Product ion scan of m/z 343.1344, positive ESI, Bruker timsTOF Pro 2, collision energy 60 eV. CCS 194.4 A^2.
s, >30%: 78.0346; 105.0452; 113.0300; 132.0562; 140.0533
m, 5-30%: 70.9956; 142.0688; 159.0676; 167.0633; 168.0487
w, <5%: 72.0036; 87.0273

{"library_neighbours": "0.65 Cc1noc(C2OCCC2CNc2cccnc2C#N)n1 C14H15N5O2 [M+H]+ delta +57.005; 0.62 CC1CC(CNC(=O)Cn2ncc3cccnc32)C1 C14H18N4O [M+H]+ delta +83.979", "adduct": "[M+H]+", "formula": "C16H18N6OS", "fragments": "113.0300 C5H7NS+; 105.0452 C6H5N2+; 78.0346 C5H4N+", "groups": "amide; pyridine; thiazole", "name": "4-methyl-2-propyl-N-{[6-(1H-1,2,4-triazol-1-yl)pyridin-3-yl]methyl}-1,3-thiazole-5-carboxamide", "smiles": "CCCc1nc(C)c(C(=O)NCc2ccc(-n3cncn3)nc2)s1"}
